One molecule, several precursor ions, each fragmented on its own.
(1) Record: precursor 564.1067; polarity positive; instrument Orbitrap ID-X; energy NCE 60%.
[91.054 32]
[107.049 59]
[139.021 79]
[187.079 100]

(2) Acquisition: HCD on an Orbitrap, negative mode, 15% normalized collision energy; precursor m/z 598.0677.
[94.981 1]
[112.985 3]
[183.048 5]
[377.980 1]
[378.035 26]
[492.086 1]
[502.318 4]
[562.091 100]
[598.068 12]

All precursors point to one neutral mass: 563.0994 from 564.1067 as [M+H]+; 563.0983 from 598.0677 as [M+Cl]-.
Formula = C25H20F7NO4S
Fragments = from the [M+H]+ precursor, 139.021 C7H7OS+, 91.054 C7H7+
Smiles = CCS(=O)(=O)c1ccc(CC(=O)Nc2ccc(-c3ccc(C(O)(C(F)(F)F)C(F)(F)F)cc3F)cc2)cc1
